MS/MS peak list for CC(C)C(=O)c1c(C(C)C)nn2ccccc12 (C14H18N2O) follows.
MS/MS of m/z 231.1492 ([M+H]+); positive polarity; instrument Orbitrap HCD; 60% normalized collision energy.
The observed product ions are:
strong (>30%): 41.0386 [C3H5+] 43.0542 [C3H7+] 110.0600 119.0604 [C7H7N2+] 132.0683 144.0809 [C10H10N+] 145.0761 [C9H9N2+] 146.0840 [C9H10N2+]
